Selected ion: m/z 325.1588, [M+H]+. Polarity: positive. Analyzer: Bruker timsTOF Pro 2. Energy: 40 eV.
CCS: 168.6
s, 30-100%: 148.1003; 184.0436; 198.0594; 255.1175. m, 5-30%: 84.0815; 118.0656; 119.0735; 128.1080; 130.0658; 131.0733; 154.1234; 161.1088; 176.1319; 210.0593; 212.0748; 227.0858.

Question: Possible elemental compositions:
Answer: C16H24N2O3S (+2.3 ppm), C18H25ClO3 (+7.1 ppm), C13H28N2O3S2 (-8.1 ppm), C14H23F3N2OS (+9.9 ppm); 39 CHNOPSFCl formulas within 10 ppm
Question: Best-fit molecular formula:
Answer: C16H24N2O3S
Question: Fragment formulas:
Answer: 255.1175 C12H19N2O2S+; 198.0594 C9H12NO2S+; 184.0436 C8H10NO2S+
Question: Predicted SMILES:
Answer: CC(C)C(=O)N1CCCN(c2ccccc2S(C)(=O)=O)CC1
Question: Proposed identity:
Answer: 1-[4-(2-methanesulfonylphenyl)-1,4-diazepan-1-yl]-2-methylpropan-1-one
